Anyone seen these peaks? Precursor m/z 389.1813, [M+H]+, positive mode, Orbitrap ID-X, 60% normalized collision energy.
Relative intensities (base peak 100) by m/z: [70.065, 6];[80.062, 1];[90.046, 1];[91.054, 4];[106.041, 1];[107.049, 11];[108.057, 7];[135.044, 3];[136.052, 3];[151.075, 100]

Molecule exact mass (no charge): 388.1747. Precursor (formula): C19H25N4O5+. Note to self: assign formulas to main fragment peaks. 151.075 C9H11O2+, 108.057 C7H8O+, 107.049 C7H7O+, 91.054 C7H7+, 70.065 C4H8N+. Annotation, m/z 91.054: C7H7+. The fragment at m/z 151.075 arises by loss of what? C10H14N4O3. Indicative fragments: 107.049 = hydroxybenzyl; 91.054 = benzyl/tropylium; 70.065 = pyrrolinium (proline/pyrrolidine immonium). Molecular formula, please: C19H24N4O5. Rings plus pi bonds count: 10. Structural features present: methoxy; urea; benzene ring; pyrrolidine. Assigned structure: COc1ccc(CNC(=O)N2CCC(Oc3nccnc3OC)C2)cc1OC.
